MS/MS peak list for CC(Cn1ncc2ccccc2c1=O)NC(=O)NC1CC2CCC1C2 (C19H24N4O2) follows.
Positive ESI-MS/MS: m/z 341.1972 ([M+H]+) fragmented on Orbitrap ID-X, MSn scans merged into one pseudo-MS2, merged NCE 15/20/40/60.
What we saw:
41.0386 5 C3H5+
67.0541 5 C5H7+
95.0854 14 C7H11+
104.0494 5 C7H6N+
112.1119 14 C7H14N+
132.0443 7
147.0552 10 C8H7N2O+
159.0552 9 C9H7N2O+
187.0866 100 C11H11N2O+
204.1131 53 C11H14N3O+
230.0925 15 C12H12N3O2+
341.1963 4 C19H25N4O2+
